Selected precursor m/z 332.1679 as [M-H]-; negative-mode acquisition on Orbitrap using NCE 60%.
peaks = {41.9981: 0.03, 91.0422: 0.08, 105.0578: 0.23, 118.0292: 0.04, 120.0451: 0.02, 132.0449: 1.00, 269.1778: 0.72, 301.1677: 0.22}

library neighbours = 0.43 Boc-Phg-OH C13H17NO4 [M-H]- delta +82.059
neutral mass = 333.1763
formula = C19H27NO2S
rdbe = 7
groups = amide, benzene ring
smiles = C[S+]([O-])Cc1cccc(NC(=O)C2CCC3CCCCC3C2)c1
